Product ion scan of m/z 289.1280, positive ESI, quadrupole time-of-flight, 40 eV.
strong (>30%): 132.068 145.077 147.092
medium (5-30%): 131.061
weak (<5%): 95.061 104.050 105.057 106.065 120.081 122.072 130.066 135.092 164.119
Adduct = [M+H]+
Precursor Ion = C12H16F3N4O+
Fragments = 147.092 C9H11N2+; 145.077 C9H9N2+; 132.068 C8H8N2+
Formula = C12H15F3N4O
Smiles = Cc1ccnc(C(NC(=O)NCC(F)(F)F)C2CC2)n1
